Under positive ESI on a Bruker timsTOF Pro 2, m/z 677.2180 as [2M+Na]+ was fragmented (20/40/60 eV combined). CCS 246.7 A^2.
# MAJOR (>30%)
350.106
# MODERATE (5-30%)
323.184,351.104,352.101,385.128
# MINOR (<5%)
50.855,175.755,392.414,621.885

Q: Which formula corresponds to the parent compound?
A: C15H19ClFN3O2
Q: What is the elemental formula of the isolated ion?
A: C30H38Cl2F2N6NaO4+
